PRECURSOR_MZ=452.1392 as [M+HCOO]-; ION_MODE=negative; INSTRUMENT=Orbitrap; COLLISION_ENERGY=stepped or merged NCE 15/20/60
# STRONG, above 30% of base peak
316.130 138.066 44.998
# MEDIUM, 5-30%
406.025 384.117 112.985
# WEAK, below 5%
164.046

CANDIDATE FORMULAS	C17H26FNO7S (-1.0 ppm), C14H24F3NO9 (+1.7 ppm), C16H24F3N5S2 (-3.7 ppm), C18H22FN5O3S (-4.3 ppm); 75 CHNOPSFCl formulas within 5 ppm
FORMULA	C18H22FN5O3S
GROUPS	sulfonamide, benzene ring, morpholine, aryl fluoride
SMILES	N1(S(=O)(=O)N(C)C2CN(c3ccc(-c4ccc(F)cc4)nn3)C2)CCOCC1
